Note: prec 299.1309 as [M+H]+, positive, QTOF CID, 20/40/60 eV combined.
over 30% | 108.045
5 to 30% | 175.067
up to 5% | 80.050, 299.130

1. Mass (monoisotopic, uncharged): 298.1230
2. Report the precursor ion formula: C16H16FN4O+
3. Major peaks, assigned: 175.067 C10H8FN2+, 108.045 C6H6NO+
4. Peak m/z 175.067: C10H8FN2+
5. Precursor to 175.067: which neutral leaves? C6H8N2O
6. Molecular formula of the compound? C16H15FN4O
7. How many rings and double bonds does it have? 11
8. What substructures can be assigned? amide, benzene ring, pyrazole, aryl fluoride
9. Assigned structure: c1cc(F)ccc1-n1ccc(CNC(=O)c2cc[nH]c2C)n1
10. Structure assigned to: N-{[1-(4-fluorophenyl)-1H-pyrazol-3-yl]methyl}-2-methyl-1H-pyrrole-3-carboxamide
